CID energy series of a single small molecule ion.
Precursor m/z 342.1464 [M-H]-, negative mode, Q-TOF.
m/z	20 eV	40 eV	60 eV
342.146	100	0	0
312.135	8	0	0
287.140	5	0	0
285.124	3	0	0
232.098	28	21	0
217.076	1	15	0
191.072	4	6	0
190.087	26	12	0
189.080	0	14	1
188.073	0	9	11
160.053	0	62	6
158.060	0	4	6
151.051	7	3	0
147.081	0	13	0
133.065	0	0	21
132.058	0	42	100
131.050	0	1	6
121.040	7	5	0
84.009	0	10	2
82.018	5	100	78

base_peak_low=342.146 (C18H20N3O4-); base_peak_high=132.058 (C7H6N3-)
{"fragments": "232.098 C13H14NO3-, 190.087 C11H12NO2-, 189.080 C11H11NO2-, 188.073 C11H10NO2-, 160.053 C8H6N3O-, 147.081 C10H11O-, 133.065 C9H9O-, 132.058 C7H6N3-", "formula": "C18H21N3O4", "smiles": "COc1ccc(C(=O)NC2COCC2Oc2cn[nH]c2)cc1C1CC1"}
